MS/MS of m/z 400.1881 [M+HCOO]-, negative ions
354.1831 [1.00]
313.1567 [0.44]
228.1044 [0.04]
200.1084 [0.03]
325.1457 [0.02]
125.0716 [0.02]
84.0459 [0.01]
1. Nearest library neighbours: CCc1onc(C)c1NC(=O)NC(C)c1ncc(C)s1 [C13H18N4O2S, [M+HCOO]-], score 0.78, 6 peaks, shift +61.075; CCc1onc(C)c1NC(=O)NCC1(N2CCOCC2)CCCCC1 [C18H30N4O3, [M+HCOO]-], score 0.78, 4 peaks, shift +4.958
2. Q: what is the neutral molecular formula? C20H25N3O3
3. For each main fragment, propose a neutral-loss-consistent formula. 354.1831 C20H24N3O3-, 313.1567 C18H21N2O3-, 228.1044 C14H14NO2-, 200.1084 C13H14NO-
4. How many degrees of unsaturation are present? 10
5. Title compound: 1-{1,3-dihydrospiro[indene-2,4'-oxan]-3-yl}-3-(5-ethyl-3-methyl-1,2-oxazol-4-yl)urea
6. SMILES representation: CCc1onc(C)c1NC(=O)NC1c2ccccc2CC12CCOCC2
7. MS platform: Bruker timsTOF Pro 2
8. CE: 20 eV
9. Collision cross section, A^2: 197.6
